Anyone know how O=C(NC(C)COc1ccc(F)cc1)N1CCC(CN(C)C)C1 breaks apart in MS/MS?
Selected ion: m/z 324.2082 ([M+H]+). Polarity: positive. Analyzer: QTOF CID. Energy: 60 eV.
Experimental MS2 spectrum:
m/z (Th), abundance [%]
77.039, 14
82.065, 12
83.030, 24
84.081, 100
95.030, 26
97.045, 25
111.024, 12
125.040, 40
